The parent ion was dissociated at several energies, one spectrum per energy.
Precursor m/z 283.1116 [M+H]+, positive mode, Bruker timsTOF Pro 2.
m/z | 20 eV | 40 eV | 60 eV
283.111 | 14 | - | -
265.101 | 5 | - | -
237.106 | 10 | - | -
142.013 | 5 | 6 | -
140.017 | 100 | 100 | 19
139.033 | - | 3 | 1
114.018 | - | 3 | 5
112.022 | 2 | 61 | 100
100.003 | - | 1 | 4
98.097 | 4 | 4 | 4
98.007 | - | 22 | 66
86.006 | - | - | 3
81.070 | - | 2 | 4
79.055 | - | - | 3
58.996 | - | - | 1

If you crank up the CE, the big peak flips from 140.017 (C6H6NOS+) to 112.022 (C5H6NS+).
FRAGMENTS: 237.106 C12H17N2OS+, 140.017 C6H6NOS+, 112.022 C5H6NS+, 98.007 C4H4NS+
FORMULA: C13H18N2O3S
SMILES: O=C(CCc1nccs1)NC1(C(=O)O)CCCCC1
